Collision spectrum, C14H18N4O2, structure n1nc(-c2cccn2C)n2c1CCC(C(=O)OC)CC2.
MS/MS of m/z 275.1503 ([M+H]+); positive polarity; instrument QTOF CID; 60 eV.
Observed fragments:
m/z | 77.0394 | 80.0504 | 92.0500 | 93.0576 | 95.0611 | 105.0453 | 106.0527 | 106.0658 | 107.0610 | 162.0908 | 175.0985 | 199.0982
Int. | 0.11 | 0.22 | 0.12 | 0.15 | 0.16 | 0.11 | 0.11 | 0.18 | 1.00 | 0.11 | 0.13 | 0.15
ann | C6H5+ | C5H6N+ | - | - | - | C6H5N2+ | C6H6N2+ | - | C6H7N2+ | - | C9H11N4+ | C11H11N4+
